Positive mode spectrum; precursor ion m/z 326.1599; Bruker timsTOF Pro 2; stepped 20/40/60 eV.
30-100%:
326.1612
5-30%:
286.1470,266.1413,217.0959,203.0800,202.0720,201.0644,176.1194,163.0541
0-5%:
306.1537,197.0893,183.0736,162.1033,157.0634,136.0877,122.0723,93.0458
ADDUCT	[M+H]+
FORMULA	C15H18F3N5
SMILES	FC(F)(F)c1cn(C)c(C2CCCN(c3nccc(C)n3)C2)n1
